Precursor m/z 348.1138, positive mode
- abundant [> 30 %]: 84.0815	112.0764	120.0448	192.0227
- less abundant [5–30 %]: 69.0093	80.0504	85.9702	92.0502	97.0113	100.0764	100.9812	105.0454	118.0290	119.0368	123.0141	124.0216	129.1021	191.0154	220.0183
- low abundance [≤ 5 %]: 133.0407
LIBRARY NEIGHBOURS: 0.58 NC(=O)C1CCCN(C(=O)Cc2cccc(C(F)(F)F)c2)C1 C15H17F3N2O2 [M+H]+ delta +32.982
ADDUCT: [M+H]+
NEUTRAL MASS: 347.1052
FORMULA: C15H17N5O3S
PRECURSOR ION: C15H18N5O3S+
FRAGMENTS: 120.0448 C7H6NO+; 112.0764 C6H10NO+; 84.0815 C5H10N+
RDBE: 10
SMILES: NC(=O)C1CCCN(C(=O)Nc2nnc(C=Cc3ccco3)s2)C1
INSTRUMENT: Bruker timsTOF Pro 2
COLLISION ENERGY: 60 eV
CCS: 183.7
